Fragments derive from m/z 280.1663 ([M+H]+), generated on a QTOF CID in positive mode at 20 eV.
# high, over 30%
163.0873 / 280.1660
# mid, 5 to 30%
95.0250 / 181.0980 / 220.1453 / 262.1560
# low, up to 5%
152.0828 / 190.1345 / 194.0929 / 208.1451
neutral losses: H2O (water) to 262.1560; C2H4O2 (acetic acid) to 220.1453
formula: C14H21N3O3
smiles: CCN(CCC(=O)O)C(=O)c1ccn(C2CCCC2)n1
